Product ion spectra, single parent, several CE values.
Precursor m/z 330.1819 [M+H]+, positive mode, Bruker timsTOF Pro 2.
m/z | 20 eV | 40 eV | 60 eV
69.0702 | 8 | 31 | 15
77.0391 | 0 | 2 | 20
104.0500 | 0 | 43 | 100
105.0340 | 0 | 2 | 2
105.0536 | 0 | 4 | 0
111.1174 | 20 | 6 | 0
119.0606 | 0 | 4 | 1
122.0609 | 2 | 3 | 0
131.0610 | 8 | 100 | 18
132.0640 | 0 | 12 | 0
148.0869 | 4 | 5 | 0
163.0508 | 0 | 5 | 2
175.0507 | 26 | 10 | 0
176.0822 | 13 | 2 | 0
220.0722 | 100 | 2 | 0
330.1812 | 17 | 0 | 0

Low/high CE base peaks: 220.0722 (C10H10N3O3+) / 104.0500 (C7H6N+).
{"fragments": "220.0722 C10H10N3O3+; 176.0822 C9H10N3O+; 175.0507 C9H7N2O2+; 131.0610 C8H7N2+; 111.1174 C8H15+; 104.0500 C7H6N+; 77.0391 C6H5+; 69.0702 C5H9+", "formula": "C18H23N3O3", "smiles": "CC1CCCC(NC(=O)COc2nnc(-c3ccccc3)o2)C1C"}
